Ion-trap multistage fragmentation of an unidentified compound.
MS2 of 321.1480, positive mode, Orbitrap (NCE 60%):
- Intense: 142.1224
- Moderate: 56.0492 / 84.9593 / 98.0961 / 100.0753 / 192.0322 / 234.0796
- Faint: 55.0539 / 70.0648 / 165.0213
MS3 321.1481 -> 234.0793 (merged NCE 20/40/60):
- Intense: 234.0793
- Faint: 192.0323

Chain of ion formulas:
C16H22ClN4O+ -(C4H9NO)-> C12H13ClN3+
adduct	[M+H]+
formula	C16H21ClN4O
smiles	Clc1ccc2c(NCCCCN3CCOCC3)ncnc2c1
